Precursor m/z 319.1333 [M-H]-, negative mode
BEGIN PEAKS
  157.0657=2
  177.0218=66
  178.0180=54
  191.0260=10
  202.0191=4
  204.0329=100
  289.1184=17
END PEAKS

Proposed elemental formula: C16H21ClN4O. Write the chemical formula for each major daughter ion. 204.0329 C10H7ClN3-, 178.0180 C8H5ClN3-, 177.0218 C9H6ClN2-. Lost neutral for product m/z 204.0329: C6H13NO. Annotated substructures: alcohol, tertiary amine, benzene ring, piperidine, aryl chloride. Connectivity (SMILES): OCC(CN1CCCCC1)Nc1cnc2cc(Cl)ccc2n1. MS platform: Bruker timsTOF Pro 2. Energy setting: 40 eV. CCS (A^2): 179.4.
